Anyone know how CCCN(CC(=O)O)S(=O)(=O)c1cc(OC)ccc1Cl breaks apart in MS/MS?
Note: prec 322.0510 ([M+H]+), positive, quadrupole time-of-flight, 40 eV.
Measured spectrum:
{"mass": [72.082, 75.024, 77.039, 111.000, 113.017, 125.987, 141.010, 204.967, 204.974],
 "y": [9, 4, 36, 30, 9, 49, 100, 2, 2]}
CCS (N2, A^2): 161.9
